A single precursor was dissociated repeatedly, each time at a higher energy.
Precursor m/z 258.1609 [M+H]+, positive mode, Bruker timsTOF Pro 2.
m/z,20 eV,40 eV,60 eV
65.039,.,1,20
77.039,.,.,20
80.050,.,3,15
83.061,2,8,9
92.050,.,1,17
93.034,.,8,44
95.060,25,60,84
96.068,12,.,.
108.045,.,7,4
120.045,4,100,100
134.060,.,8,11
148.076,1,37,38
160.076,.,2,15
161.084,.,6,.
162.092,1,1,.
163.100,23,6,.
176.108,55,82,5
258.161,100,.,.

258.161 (C15H20N3O+) dominates at low energy and 120.045 (C7H6NO+) at high energy.
Fragments: 176.108 C11H14NO+, 163.100 C10H13NO+, 160.076 C10H10NO+, 148.076 C9H10NO+, 134.060 C8H8NO+, 120.045 C7H6NO+, 96.068 C5H8N2+, 95.060 C5H7N2+
Formula: C15H19N3O
Smiles: Cn1nccc1CN1CC(C)(C)Oc2ccccc21
